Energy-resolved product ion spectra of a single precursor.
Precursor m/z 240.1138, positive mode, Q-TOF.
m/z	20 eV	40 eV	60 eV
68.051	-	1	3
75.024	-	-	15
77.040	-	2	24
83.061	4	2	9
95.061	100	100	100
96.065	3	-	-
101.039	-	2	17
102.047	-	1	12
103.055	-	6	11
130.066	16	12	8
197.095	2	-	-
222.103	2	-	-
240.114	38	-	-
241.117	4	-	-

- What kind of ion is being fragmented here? [M+H]+
- What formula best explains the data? C14H13N3O
- Structure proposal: C#Cc1cccc(NC(=O)Cn2cc(C)cn2)c1
